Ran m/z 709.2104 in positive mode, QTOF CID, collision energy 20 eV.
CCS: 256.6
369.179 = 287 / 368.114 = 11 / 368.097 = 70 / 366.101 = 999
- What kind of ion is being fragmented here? [2M+Na]+
- Identify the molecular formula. C16H17N5O2S
